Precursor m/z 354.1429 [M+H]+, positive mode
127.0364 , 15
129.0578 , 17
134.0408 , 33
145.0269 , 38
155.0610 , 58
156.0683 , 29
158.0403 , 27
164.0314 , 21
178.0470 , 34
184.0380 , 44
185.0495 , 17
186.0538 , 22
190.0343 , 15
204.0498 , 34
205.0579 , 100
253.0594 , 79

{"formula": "C17H18F3N3O2", "fragments": "253.0594 C12H8F3N2O+; 204.0498 C11H6F2N2+; 156.0683 C10H8N2+; 145.0269 C7H4F3+", "smiles": "CCN(CC)C(=O)c1nn(-c2ccccc2C(F)(F)F)c(C)cc1=O", "name": "N,N-diethyl-6-methyl-4-oxo-1-[2-(trifluoromethyl)phenyl]-1,4-dihydropyridazine-3-carboxamide", "instrument": "Bruker timsTOF Pro 2", "collision_energy": "60 eV", "ccs": "170.3"}
